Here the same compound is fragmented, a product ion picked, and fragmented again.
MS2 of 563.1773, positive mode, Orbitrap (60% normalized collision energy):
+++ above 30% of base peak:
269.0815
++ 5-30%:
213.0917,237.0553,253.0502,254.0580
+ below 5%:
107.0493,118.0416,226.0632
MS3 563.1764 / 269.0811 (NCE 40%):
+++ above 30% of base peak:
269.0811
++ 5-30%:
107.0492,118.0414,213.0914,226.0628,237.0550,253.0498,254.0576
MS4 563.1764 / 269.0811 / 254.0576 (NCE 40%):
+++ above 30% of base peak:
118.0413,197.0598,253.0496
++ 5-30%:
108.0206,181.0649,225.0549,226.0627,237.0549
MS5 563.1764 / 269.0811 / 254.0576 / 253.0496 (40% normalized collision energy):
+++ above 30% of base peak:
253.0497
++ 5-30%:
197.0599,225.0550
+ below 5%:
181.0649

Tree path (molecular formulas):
C27H31O13+, minus C11H18O9 gives C16H13O4+, minus CH3 gives C15H10O4+, minus H gives C15H9O4+
ADDUCT	[M+H]+
FORMULA	C27H30O13
CLASS	Phenylpropanoids and polyketides > Isoflavonoids > Isoflavonoid O-glycosides
NAME	Glycyroside
SMILES	COc1ccc(-c2coc3cc(OC4OC(CO)C(O)C(O)C4OC4OCC(O)(CO)C4O)ccc3c2=O)cc1
MAIN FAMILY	Fabaceae
